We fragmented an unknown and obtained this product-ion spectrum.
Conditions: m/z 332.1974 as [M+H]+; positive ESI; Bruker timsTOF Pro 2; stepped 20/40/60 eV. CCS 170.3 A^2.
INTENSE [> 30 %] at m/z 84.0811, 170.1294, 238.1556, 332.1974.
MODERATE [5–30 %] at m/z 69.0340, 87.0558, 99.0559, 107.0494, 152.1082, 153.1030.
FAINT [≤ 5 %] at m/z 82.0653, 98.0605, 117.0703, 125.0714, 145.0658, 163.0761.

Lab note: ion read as [M+H]+, so M = 332.1974 - 1.0073 = 331.1901 Da.
formula_candidates=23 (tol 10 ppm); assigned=C18H25N3O3; error=+1.6 ppm; rdbe=8
Fragments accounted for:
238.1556 C12H20N3O2+, loss of C6H6O
170.1294 C8H16N3O+, loss of C10H10O2
153.1030 C8H13N2O+, loss of C10H13NO2
152.1082 C9H14NO+, loss of C9H12N2O2
107.0494 C7H7O+, loss of C11H19N3O2
99.0559 C4H7N2O+, loss of C14H19NO2
84.0811 C5H10N+, loss of C13H16N2O3; tetrahydropyridinium (piperidine type)
Structural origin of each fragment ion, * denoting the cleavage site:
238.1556 *CCCC(=O)N1CCCC(N2CCNC2=O)C1
170.1294 *N1CCCC(N2CCNC2=O)C1
153.1030 *CCCC(C*)N1CCNC1=O
152.1082 *CCCC(=O)N1CCCC(*)C1
It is 1-[1-(4-phenoxybutanoyl)piperidin-3-yl]imidazolidin-2-one, C18H25N3O3; SMILES string O=C(CCCOc1ccccc1)N1CCCC(N2CCNC2=O)C1.
Stereochemistry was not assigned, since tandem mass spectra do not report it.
